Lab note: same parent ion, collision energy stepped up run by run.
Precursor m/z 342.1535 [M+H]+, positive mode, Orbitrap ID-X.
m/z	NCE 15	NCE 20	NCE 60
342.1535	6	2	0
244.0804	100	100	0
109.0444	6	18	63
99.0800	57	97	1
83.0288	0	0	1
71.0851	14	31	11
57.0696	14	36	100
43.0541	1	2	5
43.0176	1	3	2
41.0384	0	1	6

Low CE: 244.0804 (C11H15FNO2S+) most intense. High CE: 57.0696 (C4H9+) most intense.
Assigned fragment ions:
244.0804 C11H15FNO2S+, 109.0444 C7H6F+, 99.0800 C6H11O+, 71.0851 C5H11+, 57.0696 C4H9+
What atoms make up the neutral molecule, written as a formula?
C17H24FNO3S
SMILES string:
CC(C)(C)CC(=O)N(Cc1ccccc1F)C1CCS(=O)(=O)C1
